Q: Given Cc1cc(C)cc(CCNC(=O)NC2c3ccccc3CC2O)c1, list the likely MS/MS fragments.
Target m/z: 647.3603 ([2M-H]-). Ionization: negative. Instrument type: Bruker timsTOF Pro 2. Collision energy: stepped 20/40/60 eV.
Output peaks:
> 30 %: 130.0661, 305.1673, 323.1761. 5–30 %: 173.0741. ≤ 5 %: 148.0787, 156.0442.
